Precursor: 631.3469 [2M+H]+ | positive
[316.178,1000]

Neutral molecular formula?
C16H21N5O2
Instrument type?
Bruker timsTOF Pro 2
Energy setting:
20 eV
Collision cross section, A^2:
238.6
